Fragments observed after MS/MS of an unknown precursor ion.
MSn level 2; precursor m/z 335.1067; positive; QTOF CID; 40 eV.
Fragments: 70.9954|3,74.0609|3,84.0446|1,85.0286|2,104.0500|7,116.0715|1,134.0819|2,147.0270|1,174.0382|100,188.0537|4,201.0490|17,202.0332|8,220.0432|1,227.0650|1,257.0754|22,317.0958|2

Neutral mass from [M+H]+: 335.1067 - 1.0073 = 334.0994 Da.
Elemental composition C16H18N2O4S (+2.1 ppm, RDBE 9), picked from 88 formulas within 10 ppm.
Main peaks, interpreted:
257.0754 C14H13N2OS+, loss of C2H6O3
202.0332 C11H8NOS+, loss of C5H11NO3
201.0490 C11H9N2S+, loss of C5H10O4
174.0382 C10H8NS+, loss of C6H11NO4
74.0609 C3H8NO+, loss of C13H11NO3S
Compound: COC(=O)C(C)(CO)NC(=O)Cc1csc(-c2ccccc2)n1; Formula: C16H18N2O4S
